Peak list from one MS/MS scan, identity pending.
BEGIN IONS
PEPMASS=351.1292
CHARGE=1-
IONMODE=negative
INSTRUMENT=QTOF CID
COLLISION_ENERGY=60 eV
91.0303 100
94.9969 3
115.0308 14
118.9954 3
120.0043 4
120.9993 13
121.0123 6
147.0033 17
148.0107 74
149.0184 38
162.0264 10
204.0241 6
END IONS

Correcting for [M-H]-, the parent compound comes out at 351.1292 + 1.0073 = 352.1365 Da.
The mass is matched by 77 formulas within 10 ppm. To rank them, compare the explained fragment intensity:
C16H21FN4O2S -1.3 ppm, 92%
C19H20N4OS +2.0 ppm, 92%
C17H25N2O2PS -2.7 ppm, 91%
C9H18F2N10OS +3.1 ppm, 90%
Candidate C19H20N4OS preferred (+2.0 ppm, RDBE 12); candidates such as C16H21FN4O2S achieve the same coverage only with more heteroatom kinds.
Assigned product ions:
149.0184 C7H5N2S-, loss of C12H14N2O
148.0107 C7H4N2S-, loss of C12H15N2O
147.0033 C7H3N2S-, loss of C12H16N2O
120.9993 C6H3NS-, loss of C13H16N3O
115.0308 C7H3N2-, loss of C12H16N2OS
ID: O=C(c1ccc(-c2cc[nH]n2)s1)N1CCCCCC1c1ccncc1  FORMULA: C19H20N4OS
